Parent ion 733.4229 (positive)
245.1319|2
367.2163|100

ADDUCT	[2M+H]+
FORMULA	C18H30N4O2S
FRAGMENTS	367.2163 C18H31N4O2S+
GROUPS	amide, tertiary amine, piperidine, pyrazole
SMILES	CCn1cc(C2CS(=O)CCN2CC(=O)N2C(C)CCCC2C)cn1
NAME	4-[2-(2,6-dimethylpiperidin-1-yl)-2-oxoethyl]-3-(1-ethyl-1H-pyrazol-4-yl)-1lambda4-thiomorpholin-1-one
INSTRUMENT	Bruker timsTOF Pro 2
COLLISION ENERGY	20 eV
CCS	276.6
